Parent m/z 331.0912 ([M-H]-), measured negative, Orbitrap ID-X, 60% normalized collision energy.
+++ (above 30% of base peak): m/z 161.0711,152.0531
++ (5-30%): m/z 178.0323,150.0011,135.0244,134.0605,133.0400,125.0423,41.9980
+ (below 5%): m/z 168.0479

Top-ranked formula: C17H17FN2O2S
Identity: 2-{[(4-fluorophenyl)acetyl]amino}-4,5,6,7-tetrahydro-1-benzothiophene-3-carboxamide
Elucidated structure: O=C(Cc1ccc(F)cc1)Nc1sc2c(c1C(N)=O)CCCC2
